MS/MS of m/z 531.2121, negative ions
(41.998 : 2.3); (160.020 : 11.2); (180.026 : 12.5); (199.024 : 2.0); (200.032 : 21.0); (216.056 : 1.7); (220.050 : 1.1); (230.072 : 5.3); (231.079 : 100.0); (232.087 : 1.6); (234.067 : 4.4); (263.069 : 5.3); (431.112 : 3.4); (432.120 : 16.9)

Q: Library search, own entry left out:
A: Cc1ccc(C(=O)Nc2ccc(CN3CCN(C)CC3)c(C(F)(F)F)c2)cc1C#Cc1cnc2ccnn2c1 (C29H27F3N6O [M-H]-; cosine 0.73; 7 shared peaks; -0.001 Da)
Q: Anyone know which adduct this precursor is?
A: [M-H]-
Q: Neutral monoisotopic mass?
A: 532.2198
Q: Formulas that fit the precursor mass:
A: C29H27F3N6O (-0.9 ppm), C18H38ClFN8O3S2 (+2.4 ppm), C18H33Cl2F3N10O (+4.8 ppm); 203 CHNOPSFCl formulas within 5 ppm
Q: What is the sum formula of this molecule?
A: C29H27F3N6O
Q: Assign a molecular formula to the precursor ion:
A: C29H26F3N6O-
Q: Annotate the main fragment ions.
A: 431.112 C24H14F3N4O-, 263.069 C15H10F3O-, 230.072 C15H8N3-
Q: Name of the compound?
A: Ponatinib
Q: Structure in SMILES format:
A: Cc1ccc(C(=O)Nc2ccc(CN3CCN(C)CC3)c(C(F)(F)F)c2)cc1C#Cc1cnc2cccnn12
Q: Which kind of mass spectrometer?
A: Orbitrap ID-X
Q: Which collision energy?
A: NCE 60
